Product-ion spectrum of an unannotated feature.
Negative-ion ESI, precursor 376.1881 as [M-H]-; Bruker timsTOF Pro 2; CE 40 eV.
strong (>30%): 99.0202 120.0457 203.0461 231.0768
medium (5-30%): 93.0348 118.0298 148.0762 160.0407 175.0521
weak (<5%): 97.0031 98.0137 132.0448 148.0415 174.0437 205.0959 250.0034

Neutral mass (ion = [M-H]-): 376.1881 + 1.0073 = 377.1954 Da.
Against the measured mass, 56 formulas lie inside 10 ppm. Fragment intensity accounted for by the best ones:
C19H27N3O5 +0.8 ppm, 100%
C17H24FN7O2 -5.8 ppm, 100%
C18H30F2NO3P +5.9 ppm, 97%
C18H28N5O2P -7.1 ppm, 100%
Equal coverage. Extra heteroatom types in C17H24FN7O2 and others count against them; C19H27N3O5 stands (+0.8 ppm, RDBE 8).
Going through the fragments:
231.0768 C12H11N2O3-, loss of C7H15NO2
203.0461 C10H7N2O3-, loss of C9H19NO2
175.0521 C9H7N2O2-, loss of C10H19NO3
160.0407 C9H6NO2-, loss of C10H20N2O3
148.0762 C9H10NO-, loss of C10H16N2O4
120.0457 C7H6NO-, loss of C12H20N2O4
118.0298 C7H4NO-, loss of C12H22N2O4
99.0202 C3H3N2O2-, loss of C16H23NO3
93.0348 C6H5O-, loss of C13H21N3O4
Interpreted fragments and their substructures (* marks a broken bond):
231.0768 *C(=O)NCC(=O)NC1CCOc2ccccc21
148.0762 *NC1CCOc2ccccc21
99.0202 *NC(=O)CNC(*)=O
93.0348 *Oc1ccccc1*
Confirmed: CCOCC1CN(C(=O)NCC(=O)NC2CCOc3ccccc32)CCO1 (C19H27N3O5).
